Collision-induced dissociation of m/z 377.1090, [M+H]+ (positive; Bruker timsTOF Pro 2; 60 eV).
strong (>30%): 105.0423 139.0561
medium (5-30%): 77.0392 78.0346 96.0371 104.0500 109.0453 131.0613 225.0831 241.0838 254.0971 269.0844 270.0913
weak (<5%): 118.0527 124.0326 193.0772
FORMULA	C17H17FN4O3S
SMILES	CCn1c(-c2ccccn2)nnc1S(=O)(=O)Cc1ccc(OC)c(F)c1
NAME	2-{4-ethyl-5-[(3-fluoro-4-methoxyphenyl)methanesulfonyl]-4H-1,2,4-triazol-3-yl}pyridine
